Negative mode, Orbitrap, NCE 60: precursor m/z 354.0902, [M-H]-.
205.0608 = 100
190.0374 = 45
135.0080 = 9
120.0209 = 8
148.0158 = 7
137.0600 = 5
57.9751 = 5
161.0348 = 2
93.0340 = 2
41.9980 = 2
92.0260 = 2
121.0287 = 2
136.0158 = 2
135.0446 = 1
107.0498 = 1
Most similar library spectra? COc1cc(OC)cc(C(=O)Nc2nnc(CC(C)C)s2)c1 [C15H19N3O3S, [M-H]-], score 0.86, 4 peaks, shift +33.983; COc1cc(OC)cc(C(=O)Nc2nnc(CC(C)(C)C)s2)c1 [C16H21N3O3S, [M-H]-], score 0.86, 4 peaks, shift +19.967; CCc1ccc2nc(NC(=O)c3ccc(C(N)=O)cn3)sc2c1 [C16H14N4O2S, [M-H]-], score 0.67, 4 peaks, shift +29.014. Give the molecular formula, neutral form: C18H17N3O3S. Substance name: 2,6-dimethoxy-N-[5-(2-methylphenyl)-1,3,4-thiadiazol-2-yl]benzamide. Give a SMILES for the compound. COc1cccc(OC)c1C(=O)Nc1nnc(-c2ccccc2C)s1.
